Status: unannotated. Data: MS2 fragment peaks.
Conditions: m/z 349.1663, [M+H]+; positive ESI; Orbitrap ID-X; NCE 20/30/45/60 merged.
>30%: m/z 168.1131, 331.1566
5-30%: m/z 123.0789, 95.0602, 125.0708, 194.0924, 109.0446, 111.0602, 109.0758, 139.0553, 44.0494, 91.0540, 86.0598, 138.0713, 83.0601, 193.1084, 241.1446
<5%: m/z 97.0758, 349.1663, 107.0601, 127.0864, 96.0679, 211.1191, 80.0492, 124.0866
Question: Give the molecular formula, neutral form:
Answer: C17H21FN4O3
Question: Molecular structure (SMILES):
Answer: Cn1cc(C2CN(C(=O)NCc3ccc(CO)c(F)c3)CCO2)cn1
